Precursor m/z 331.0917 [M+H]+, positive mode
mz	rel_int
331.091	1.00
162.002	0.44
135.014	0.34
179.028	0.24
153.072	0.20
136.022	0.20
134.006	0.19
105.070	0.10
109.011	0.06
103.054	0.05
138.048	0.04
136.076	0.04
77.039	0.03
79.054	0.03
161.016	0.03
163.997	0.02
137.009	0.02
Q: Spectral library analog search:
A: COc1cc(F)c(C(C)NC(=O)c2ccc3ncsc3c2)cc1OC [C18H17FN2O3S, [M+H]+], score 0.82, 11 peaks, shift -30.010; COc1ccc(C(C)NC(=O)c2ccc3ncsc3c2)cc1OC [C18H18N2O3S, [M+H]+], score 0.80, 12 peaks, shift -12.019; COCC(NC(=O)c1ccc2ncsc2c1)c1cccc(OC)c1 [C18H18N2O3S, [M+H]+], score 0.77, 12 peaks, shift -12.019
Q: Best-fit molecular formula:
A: C17H15FN2O2S
Q: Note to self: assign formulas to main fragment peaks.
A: 179.028 C8H7N2OS+, 153.072 C9H10FO+, 135.014 C7H5NS+
Q: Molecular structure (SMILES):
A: COc1cccc(C(CF)NC(=O)c2ccc3ncsc3c2)c1
Q: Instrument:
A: Bruker timsTOF Pro 2
Q: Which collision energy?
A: stepped 20/40/60 eV
Q: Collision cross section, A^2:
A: 188.5
